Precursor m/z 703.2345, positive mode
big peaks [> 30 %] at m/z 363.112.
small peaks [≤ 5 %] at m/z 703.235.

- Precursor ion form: [2M+Na]+
- What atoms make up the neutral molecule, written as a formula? C19H17FN2O3
- Instrument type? Bruker timsTOF Pro 2
- Energy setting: 20 eV
- CCS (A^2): 246.0
